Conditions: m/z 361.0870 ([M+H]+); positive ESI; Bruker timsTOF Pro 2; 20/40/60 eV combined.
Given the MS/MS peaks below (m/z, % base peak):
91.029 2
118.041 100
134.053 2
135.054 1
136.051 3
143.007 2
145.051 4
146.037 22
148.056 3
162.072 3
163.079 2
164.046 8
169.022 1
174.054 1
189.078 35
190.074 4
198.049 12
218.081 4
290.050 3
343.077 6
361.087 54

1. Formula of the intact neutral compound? C17H14ClFN4O2
2. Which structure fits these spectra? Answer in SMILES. O=C(c1ccc2nc[nH]c2n1)N1CCOC(c2ccc(F)cc2Cl)C1
